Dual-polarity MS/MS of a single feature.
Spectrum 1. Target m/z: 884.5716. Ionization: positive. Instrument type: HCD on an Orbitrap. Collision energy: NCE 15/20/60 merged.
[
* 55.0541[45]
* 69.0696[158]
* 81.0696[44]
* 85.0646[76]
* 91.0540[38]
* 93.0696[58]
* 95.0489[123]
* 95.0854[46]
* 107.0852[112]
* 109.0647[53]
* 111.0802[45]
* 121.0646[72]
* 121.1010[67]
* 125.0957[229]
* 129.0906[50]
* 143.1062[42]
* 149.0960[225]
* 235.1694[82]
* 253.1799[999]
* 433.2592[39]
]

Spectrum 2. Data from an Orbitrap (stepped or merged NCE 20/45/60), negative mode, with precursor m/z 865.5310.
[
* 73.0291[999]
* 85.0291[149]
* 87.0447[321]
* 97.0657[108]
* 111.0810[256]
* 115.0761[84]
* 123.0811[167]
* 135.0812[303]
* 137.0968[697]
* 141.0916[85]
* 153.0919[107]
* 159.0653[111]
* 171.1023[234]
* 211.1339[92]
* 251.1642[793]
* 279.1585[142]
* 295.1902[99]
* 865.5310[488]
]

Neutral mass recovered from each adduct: 866.5378 from 884.5716 as [M+NH4]+; 866.5383 from 865.5310 as [M-H]-.
{"formula": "C47H78O14", "fragments": "from the [M+NH4]+ precursor, 253.1799 C15H25O3+; 149.0960 C10H13O+; 125.0957 C8H13O+; 95.0489 C6H7O+; 69.0696 C5H9+", "smiles": "COC1CCC(OC2CC(C3(C)CCC4(CC(O)C(C)C(C(C)C=C(C)C(=O)C(C)CC(C)C(=O)O)O4)O3)OC3(OC(C4OC(O)(CO)C(C)CC4C)CC3C)C2C)OC1C"}
